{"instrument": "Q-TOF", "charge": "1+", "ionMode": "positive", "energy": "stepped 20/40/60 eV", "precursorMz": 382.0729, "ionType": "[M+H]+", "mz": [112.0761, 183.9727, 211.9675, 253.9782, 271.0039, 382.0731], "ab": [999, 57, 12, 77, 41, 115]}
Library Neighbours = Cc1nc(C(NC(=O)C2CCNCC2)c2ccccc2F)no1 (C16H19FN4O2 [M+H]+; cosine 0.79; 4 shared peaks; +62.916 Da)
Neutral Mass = 381.0647
Candidate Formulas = C17H17Cl2N3O3 (+2.4 ppm), C12H23Cl2F2N3S2 (-5.8 ppm), C13H17F2N3O4S2 (+7.3 ppm), C21H17ClNO2P (-7.7 ppm), C10H16FN7O4S2 (-8.7 ppm); 160 CHNOPSFCl formulas within 10 ppm
Formula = C17H17Cl2N3O3
Fragments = 271.0039 C11H9Cl2N2O2+, 253.9782 C11H6Cl2NO2+, 183.9727 C8H4Cl2N+, 112.0761 C6H10NO+
Smiles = O=C1CC(NC(=O)c2nc(-c3ccc(Cl)c(Cl)c3)oc2C)CCN1C
